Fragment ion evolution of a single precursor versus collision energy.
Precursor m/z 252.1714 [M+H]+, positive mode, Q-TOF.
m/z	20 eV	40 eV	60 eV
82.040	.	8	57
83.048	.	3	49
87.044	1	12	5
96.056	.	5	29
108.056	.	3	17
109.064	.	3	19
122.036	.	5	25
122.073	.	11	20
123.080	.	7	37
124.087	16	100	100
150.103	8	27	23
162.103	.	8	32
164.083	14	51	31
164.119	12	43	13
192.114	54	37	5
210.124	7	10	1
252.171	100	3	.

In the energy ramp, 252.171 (C13H22N3O2+) starts as the base peak and 124.087 (C6H10N3+) ends as it.
Write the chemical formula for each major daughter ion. 192.114 C10H14N3O+; 164.119 C9H14N3+; 164.083 C8H10N3O+; 162.103 C9H12N3+; 150.103 C8H12N3+; 124.087 C6H10N3+; 122.073 C6H8N3+; 122.036 C5H4N3O+
Deduce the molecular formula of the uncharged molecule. C13H21N3O2
What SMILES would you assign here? CC(C)OC1(c2nnc3n2CCCC3)CCOC1
